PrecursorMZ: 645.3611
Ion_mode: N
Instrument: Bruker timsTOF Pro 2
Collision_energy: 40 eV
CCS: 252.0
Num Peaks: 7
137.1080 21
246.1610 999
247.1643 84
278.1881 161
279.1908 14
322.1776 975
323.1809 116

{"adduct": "[2M-H]-", "formula": "C16H25N3O4", "smiles": "n1cc(C(=O)N2CC(OC)CC2CC(=O)O)c(C)n1CC(C)C"}
